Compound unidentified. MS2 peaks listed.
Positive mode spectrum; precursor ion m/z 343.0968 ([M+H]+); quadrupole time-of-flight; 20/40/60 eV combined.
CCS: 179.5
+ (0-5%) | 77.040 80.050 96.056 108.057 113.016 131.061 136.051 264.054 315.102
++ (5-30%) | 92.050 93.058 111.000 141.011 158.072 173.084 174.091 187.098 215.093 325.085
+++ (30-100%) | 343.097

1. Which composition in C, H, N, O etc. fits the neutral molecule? C17H15ClN4O2
2. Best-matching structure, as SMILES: O=C(COc1cccc(Cl)c1)Nc1ccn(Cc2ccncc2)n1
